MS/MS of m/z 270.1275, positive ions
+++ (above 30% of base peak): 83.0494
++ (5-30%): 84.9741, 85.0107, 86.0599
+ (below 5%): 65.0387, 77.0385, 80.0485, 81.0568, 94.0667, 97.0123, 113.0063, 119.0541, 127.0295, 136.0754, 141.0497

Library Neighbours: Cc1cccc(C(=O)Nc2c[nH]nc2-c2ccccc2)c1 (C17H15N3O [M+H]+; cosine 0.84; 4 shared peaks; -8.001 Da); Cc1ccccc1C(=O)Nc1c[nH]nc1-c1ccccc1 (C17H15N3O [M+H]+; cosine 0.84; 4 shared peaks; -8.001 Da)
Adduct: [M+H]+
Formula: C12H19N3O2S
Fragments: 86.0599 C4H8NO+; 83.0494 C5H7O+
Rdbe: 5
Smiles: CCc1nnsc1C(=O)N(CC)CC1CCOC1
Instrument: Bruker timsTOF Pro 2
Collision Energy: 60 eV
Ccs: 157.4
